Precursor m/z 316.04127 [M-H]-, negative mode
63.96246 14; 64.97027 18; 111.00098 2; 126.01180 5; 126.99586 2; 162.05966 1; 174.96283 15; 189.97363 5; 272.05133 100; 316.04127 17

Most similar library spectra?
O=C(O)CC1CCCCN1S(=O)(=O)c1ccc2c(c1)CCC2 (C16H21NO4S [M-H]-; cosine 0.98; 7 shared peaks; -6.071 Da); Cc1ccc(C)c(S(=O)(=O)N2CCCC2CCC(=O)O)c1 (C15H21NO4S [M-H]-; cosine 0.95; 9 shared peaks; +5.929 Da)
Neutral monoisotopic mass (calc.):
317.0489
Molecular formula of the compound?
C13H16ClNO4S
Interpreted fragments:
272.05133 C12H15ClNO2S-, 189.97363 C6H5ClNO2S-, 174.96283 C6H4ClO2S-, 64.97027 HO2S-, 63.96246 O2S-
What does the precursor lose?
CO2 (carbon dioxide) to 272.05133
Double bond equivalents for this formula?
6
Canonical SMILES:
C(C(=O)O)C1CCCCN1S(=O)(=O)c1ccc(Cl)cc1
Instrument:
Orbitrap ID-X
Collision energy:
NCE 15/20/60 merged
